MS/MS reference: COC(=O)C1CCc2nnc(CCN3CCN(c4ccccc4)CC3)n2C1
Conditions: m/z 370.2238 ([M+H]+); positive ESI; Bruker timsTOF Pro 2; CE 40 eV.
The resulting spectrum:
over 30% at m/z 132.081, 175.124.
5 to 30% at m/z 70.066, 104.050, 160.100.
up to 5% at m/z 208.109.
